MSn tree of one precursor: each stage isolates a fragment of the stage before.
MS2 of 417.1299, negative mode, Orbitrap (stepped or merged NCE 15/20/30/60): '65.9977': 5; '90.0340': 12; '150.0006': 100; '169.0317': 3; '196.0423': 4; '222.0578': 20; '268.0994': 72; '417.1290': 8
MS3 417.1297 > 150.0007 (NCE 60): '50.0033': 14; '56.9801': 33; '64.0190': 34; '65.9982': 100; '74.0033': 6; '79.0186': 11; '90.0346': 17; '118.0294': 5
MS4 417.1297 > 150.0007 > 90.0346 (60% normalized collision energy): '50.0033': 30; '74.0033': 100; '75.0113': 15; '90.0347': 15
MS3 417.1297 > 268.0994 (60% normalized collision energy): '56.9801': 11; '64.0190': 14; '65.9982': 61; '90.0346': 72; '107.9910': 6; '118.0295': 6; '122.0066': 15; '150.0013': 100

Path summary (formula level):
C21H25N2O3S2- -(C14H21NO2S)-> C7H4NOS- -(COS)-> C6H4N-
Question: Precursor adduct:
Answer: [M-H]-
Question: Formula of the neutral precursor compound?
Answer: C21H26N2O3S2
Question: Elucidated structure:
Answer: CCOC(=O)c1c(NC(=S)NCc2ccccc2)sc2c1CC(C)(CC)OC2
